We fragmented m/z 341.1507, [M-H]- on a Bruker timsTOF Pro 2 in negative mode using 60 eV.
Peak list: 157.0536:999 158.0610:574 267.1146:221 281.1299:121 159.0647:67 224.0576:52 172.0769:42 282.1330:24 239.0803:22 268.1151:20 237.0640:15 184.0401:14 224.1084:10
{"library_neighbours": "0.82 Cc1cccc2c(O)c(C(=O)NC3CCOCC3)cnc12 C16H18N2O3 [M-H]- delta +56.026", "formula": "C19H22N2O4", "fragments": "281.1299 C17H17N2O2-, 267.1146 C16H15N2O2-, 224.0576 C13H8N2O2-, 158.0610 C10H8NO-, 157.0536 C10H7NO-", "rdbe": "10", "groups": "carboxylic acid; amide; methoxy; benzene ring; pyridine", "smiles": "COc1ccc2nc(C)c(C(=O)NC3(C(=O)O)CCCCC3)cc2c1"}
